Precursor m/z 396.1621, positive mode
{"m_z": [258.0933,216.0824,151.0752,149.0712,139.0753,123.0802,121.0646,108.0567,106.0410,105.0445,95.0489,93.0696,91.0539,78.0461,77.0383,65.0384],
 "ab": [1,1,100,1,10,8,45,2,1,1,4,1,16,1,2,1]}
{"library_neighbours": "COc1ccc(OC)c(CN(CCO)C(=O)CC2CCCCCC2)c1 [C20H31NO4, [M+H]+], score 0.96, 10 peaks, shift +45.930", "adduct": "[M+H]+", "neutral_mass": "395.1533", "formula": "C23H22FNO4", "smiles": "c1ccccc1Oc1ccc(F)cc1N(Cc1cc(OC)ccc1OC)C(C)=O", "instrument": "Orbitrap ID-X", "collision_energy": "merged NCE 15/20/60"}
